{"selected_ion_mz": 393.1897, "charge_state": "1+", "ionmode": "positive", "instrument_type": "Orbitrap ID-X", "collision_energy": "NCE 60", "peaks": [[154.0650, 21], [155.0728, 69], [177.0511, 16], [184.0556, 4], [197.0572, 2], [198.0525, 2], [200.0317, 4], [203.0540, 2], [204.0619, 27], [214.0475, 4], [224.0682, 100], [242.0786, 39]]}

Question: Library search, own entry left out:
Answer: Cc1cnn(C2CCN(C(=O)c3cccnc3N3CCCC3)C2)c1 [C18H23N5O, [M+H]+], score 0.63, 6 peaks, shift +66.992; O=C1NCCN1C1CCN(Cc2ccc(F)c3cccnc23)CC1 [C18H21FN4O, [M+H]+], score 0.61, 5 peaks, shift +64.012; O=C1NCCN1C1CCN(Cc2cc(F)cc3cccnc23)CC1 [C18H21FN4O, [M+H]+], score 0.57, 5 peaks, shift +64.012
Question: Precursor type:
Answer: [M+H]+
Question: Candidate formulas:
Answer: C20H23F3N4O (+0.1 ppm), C22H27ClF2N2 (-1.7 ppm), C18H28N6S2 (+1.9 ppm), C17H33ClN4S2 (-2.8 ppm); 48 CHNOPSFCl formulas within 5 ppm
Question: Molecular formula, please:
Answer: C20H23F3N4O
Question: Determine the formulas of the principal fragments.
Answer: 242.0786 C12H11F3NO+; 224.0682 C12H9F3N+; 214.0475 C10H7F3NO+; 204.0619 C12H8F2N+; 200.0317 C9H5F3NO+; 177.0511 C11H7F2+; 154.0650 C11H8N+
Question: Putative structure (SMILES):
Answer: O=C(c1ccc(C(F)(F)F)cc1N1CCCC1)N1CCC(c2cn[nH]c2)CC1
